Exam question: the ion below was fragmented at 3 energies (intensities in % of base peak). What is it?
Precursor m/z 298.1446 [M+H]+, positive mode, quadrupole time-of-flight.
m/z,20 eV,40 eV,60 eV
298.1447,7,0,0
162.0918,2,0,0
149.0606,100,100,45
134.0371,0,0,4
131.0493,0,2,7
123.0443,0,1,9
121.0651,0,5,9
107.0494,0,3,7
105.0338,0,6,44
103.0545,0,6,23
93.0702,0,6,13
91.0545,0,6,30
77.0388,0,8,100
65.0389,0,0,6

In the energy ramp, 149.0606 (C9H9O2+) starts as the base peak and 77.0388 (C6H5+) ends as it.
- Fragment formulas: 149.0606 C9H9O2+; 105.0338 C7H5O+; 103.0545 C8H7+; 93.0702 C7H9+; 91.0545 C7H7+; 77.0388 C6H5+
- Write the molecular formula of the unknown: C18H19NO3
- Inferred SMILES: c1ccc2c(c1)CC(CNCc1cccc3c1OCCO3)O2
